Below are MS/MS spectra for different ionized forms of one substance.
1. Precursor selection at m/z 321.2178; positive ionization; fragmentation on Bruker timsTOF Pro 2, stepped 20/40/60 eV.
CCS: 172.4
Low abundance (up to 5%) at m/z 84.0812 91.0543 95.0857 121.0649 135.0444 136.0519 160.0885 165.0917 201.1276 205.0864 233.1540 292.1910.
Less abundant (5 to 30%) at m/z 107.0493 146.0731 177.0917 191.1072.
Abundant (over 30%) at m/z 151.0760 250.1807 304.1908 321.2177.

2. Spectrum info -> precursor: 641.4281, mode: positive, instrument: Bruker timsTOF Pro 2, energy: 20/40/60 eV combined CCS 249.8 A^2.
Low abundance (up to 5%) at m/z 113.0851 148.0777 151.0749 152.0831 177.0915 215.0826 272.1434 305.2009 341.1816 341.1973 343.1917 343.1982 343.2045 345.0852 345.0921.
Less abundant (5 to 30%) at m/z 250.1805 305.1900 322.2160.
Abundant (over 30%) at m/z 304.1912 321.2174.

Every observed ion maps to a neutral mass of 320.2105 from 321.2178 as [M+H]+, 320.2104 from 641.4281 as [2M+H]+.
Neutral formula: C18H28N2O3
Product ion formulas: from the [2M+H]+ precursor, 321.2174 C18H29N2O3+, 304.1912 C18H26NO3+, 250.1805 C15H24NO2+
Structure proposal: O=C(CCN)N1CCCCC1CCc1ccc(OC)c(OC)c1
